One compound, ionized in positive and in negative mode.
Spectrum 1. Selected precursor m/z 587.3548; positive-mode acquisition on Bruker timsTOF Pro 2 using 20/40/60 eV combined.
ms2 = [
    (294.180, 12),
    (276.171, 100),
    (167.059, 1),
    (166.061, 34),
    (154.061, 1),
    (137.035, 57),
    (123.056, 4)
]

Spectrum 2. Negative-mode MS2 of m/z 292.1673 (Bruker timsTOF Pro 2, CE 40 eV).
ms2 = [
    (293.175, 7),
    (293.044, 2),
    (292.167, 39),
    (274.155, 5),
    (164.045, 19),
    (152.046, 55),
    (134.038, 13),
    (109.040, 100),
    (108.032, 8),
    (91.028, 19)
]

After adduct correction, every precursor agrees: 293.1738 from 587.3548 as [2M+H]+, 293.1746 from 292.1673 as [M-H]-.
{"formula": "C15H23N3O3", "fragments": "from the [M-H]- precursor, 164.045 C7H6N3O2-; 152.046 C6H6N3O2-; 109.040 C5H5N2O-; 108.032 C5H4N2O-; 91.028 C5H3N2-", "smiles": "CC(C)(CNC(=O)c1cc(C(N)=O)c[nH]1)C1(O)CCCC1"}
